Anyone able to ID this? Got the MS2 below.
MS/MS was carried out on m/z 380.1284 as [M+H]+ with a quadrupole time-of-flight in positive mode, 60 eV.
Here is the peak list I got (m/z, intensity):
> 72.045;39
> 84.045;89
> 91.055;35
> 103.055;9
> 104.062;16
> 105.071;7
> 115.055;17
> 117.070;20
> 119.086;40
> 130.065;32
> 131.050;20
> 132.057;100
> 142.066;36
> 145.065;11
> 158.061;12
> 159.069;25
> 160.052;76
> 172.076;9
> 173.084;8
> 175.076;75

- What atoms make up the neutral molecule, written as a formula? C17H21N3O5S
- Deduced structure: COc1ccc(C)cc1C=Cc1nnc(C2CN(S(C)(=O)=O)CCO2)o1
